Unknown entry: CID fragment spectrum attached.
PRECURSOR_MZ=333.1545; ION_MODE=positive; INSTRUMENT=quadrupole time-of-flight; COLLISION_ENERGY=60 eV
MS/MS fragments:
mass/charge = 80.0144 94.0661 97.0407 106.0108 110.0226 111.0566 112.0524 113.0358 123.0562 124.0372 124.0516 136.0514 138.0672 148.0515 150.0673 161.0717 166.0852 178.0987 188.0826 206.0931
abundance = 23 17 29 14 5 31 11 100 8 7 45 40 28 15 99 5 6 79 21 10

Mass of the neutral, [M+H]+ basis: 333.1545 - 1.0073 = 332.1472 Da
49 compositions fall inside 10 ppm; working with C14H19F3N4O2 (+3.7 ppm; RDBE 6).
Reading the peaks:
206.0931 C10H12N3O2+, loss of C4H8F3N
124.0372 C4H5F3N+, loss of C10H15N3O2
106.0108 C3H2F2NO+, loss of C11H18FN3O
Candidate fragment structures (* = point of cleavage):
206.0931 *Oc1ccc(N2CCCC(C(*)=O)C2)nn1
The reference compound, CCOc1ccc(N2CCCC(C(=O)NCC(F)(F)F)C2)nn1, has the formula C14H19F3N4O2.
Stereoisomers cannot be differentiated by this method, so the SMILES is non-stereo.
